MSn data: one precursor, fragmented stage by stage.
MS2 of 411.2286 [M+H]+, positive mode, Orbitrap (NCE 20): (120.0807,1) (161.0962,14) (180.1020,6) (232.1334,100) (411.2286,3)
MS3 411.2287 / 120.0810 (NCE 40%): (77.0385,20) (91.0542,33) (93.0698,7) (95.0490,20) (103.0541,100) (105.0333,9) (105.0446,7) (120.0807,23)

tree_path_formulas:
C24H31N2O4+, minus C16H21NO4 gives C8H10N+
FORMULA: C24H30N2O4
SMILES: C(=O)(OC)C(Cc1ccccc1)NC(=O)CCNC(=O)c1ccc(C(C)(C)C)cc1
